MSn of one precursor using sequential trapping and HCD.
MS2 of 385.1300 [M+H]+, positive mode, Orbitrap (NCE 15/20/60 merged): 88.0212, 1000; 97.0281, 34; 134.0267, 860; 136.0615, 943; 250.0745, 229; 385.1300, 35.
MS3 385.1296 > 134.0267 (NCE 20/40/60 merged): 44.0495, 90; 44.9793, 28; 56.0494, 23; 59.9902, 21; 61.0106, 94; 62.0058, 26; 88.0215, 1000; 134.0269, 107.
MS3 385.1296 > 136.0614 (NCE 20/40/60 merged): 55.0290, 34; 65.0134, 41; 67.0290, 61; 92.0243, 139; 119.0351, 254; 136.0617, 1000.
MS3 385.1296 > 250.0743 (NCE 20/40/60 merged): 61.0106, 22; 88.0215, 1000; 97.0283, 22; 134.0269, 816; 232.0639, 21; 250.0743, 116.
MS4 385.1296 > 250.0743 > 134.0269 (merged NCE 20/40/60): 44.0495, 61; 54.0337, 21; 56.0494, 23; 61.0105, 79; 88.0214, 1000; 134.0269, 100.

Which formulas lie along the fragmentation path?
C14H21N6O5S+ -(C10H13N5O3)-> C4H8NO2S+
C14H21N6O5S+ -(C9H15NO5S)-> C5H6N5+
C14H21N6O5S+ -(C5H5N5)-> C9H16NO5S+ -(C5H8O3)-> C4H8NO2S+
Determine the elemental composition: C14H20N6O5S. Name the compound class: Nucleosides, nucleotides, and analogues > 5-deoxyribonucleosides > 5-deoxy-5-thionucleosides. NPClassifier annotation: Carbohydrates > Nucleosides. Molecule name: S-adenosylhomocysteine. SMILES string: Nc1ncnc2c1ncn2C1OC(CSCCC(N)C(=O)O)C(O)C1O. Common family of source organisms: Hominidae.
